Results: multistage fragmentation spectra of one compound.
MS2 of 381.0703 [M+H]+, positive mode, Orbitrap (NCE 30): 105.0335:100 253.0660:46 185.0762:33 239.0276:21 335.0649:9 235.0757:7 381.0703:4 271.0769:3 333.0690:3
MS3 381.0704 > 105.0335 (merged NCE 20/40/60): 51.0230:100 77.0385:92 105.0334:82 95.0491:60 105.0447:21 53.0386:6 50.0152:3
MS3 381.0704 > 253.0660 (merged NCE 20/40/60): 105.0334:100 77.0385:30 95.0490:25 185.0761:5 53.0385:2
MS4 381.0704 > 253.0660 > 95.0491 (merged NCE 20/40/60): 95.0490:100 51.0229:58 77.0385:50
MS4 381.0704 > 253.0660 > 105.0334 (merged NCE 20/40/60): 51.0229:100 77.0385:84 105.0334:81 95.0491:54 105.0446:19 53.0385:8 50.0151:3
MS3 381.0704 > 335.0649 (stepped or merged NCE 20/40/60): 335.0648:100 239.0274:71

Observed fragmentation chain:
C20H14FN2O3S+ -(C4H4N2OS)-> C16H10FO2+
C20H14FN2O3S+ -(CH2O2)-> C19H12FN2OS+
{"formula": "C20H13FN2O3S", "smiles": "O=C1C(=O)N(c2nccs2)C(c2ccccc2F)C1=C(O)c1ccccc1"}
